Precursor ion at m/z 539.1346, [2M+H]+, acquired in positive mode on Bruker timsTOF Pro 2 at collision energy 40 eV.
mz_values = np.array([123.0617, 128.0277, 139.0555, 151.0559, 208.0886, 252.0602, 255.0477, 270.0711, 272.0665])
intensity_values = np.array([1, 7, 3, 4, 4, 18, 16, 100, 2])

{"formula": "C11H12FN3O2S", "smiles": "CS(=O)c1nncn1CCOc1cccc(F)c1"}
